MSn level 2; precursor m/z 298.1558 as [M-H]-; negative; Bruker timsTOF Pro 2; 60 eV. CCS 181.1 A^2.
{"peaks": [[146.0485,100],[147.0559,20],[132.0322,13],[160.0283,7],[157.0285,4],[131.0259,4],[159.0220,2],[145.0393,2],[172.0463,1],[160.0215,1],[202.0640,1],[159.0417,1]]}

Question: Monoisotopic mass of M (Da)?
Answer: 299.1634
Question: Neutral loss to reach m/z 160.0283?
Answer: C9H16N
Question: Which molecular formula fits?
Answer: C17H21N3O2
Question: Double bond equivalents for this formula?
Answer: 9
Question: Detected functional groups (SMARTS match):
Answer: amide; benzene ring; imidazole
Question: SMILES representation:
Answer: Cn1c(=O)[nH]c2ccc(C(=O)N3CCC3C3CCCC3)cc21
